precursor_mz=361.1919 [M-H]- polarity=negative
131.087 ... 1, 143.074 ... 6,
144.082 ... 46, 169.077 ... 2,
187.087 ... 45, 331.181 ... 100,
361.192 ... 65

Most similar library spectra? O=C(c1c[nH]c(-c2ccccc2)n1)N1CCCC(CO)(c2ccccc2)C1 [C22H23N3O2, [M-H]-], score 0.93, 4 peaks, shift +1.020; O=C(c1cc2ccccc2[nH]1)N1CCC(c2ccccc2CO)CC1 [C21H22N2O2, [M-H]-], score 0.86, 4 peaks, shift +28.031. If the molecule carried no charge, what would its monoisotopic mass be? 362.1994. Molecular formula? C23H26N2O2. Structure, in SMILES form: C1CCC(CO)(c2ccccc2)CN1C(=O)c1cc2c(C)cc(C)cc2[nH]1. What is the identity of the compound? [1-(4,6-dimethyl-1H-indole-2-carbonyl)-3-phenylpiperidin-3-yl]methanol. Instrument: Bruker timsTOF Pro 2. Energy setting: 20/40/60 eV combined. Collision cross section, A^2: 193.4.
